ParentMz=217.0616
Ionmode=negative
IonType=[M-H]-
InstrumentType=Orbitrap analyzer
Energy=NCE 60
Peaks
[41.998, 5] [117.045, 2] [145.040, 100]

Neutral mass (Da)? 218.0691. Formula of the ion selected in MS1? C11H9N2O3-. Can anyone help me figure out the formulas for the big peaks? 145.040 C8H5N2O-; 41.998 CNO-. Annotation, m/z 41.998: CNO-. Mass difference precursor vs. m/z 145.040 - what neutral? C3H4O2. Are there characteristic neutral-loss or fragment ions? 41.998 = cyanate. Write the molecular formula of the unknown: C11H10N2O3. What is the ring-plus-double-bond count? 8. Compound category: Organoheterocyclic compounds / Diazanaphthalenes. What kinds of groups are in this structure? carboxylic acid; benzene ring; pyrimidine. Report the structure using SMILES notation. O=C(O)CCn1cnc2ccccc2c1=O.
